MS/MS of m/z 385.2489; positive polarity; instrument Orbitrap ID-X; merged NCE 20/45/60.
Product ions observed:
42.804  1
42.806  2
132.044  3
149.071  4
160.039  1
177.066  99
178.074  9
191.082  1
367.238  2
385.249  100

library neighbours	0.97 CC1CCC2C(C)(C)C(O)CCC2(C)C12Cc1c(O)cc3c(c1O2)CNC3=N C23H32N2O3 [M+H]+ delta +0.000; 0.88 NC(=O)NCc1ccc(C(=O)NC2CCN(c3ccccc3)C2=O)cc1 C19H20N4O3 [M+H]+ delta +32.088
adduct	[M+H]+
formula	C23H32N2O3
fragments	178.074 C9H10N2O2+; 177.066 C9H9N2O2+; 149.071 C8H9N2O+
smiles	CC1CCC2C(C)(C)C(O)CCC2(C)C12Cc1c(O)cc3c(c1O2)C(N)=NC3
